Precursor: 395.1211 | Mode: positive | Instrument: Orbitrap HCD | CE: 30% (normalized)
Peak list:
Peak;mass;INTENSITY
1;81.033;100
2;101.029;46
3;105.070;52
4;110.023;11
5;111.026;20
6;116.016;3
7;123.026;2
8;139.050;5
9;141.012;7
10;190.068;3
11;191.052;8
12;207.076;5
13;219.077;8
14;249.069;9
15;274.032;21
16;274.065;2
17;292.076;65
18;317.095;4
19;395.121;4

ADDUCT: [M+H]+
NEUTRAL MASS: 394.1133
PRECURSOR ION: C17H23N4O3S2+
FRAGMENTS: 292.076 C13H14N3O3S+, 116.016 C4H6NOS+, 105.070 C8H9+, 101.029 C4H7NS+
FORMULA: C17H22N4O3S2
RDBE: 9
GROUPS: amide; sulfonamide; thioether; benzene ring; pyrazole
SMILES: Cn1cc(C(=O)NCCc2ccccc2)c(S(=O)(=O)N2CCSCC2)n1
NAME: 1-METHYL-N-(2-PHENYLETHYL)-3-(THIOMORPHOLINE-4-SULFONYL)-1H-PYRAZOLE-4-CARBOXAMIDE
